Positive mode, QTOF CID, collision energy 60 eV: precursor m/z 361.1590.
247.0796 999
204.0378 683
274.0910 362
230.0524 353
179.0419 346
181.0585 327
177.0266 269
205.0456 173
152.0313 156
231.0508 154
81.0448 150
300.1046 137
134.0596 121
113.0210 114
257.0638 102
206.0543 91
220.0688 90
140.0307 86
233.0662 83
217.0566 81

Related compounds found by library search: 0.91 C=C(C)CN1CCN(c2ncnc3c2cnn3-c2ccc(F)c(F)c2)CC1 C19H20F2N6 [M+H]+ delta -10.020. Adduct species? [M+H]+. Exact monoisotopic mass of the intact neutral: 360.1510. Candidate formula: C17H18F2N6O. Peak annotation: 274.0910 C13H10F2N5+; 231.0508 C11H5F2N4+; 81.0448 C4H5N2+. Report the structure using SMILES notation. OCCN1CCN(c2ncnc3c2cnn3-c2ccc(F)c(F)c2)CC1. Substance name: 2-{4-[1-(3,4-difluorophenyl)-1H-pyrazolo[3,4-d]pyrimidin-4-yl]piperazin-1-yl}ethan-1-ol.
